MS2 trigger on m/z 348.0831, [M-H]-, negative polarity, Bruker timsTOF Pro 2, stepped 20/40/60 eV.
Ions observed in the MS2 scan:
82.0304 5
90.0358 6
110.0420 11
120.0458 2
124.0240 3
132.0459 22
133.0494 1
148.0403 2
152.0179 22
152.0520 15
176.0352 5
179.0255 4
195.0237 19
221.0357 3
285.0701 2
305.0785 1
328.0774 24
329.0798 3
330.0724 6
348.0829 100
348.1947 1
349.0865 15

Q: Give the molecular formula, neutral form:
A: C16H16FN3O3S
Q: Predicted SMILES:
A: CC(=O)Nc1ccc(F)c(C(=O)Nc2sc(C)c(C)c2C(N)=O)c1
Q: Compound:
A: 2-(5-acetamido-2-fluorobenzamido)-4,5-dimethylthiophene-3-carboxamide
